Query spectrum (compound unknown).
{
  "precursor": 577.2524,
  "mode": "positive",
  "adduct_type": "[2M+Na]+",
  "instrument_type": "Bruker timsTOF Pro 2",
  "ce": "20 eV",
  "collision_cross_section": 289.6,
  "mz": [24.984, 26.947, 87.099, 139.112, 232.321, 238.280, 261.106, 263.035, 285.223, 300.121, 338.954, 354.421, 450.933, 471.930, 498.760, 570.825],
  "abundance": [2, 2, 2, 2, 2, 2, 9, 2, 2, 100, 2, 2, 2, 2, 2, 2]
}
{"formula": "C15H19NO4", "smiles": "CCOc1ccc(CC(=O)N2CCC(C(=O)O)C2)cc1", "name": "1-[2-(4-ethoxyphenyl)acetyl]pyrrolidine-3-carboxylic acid"}
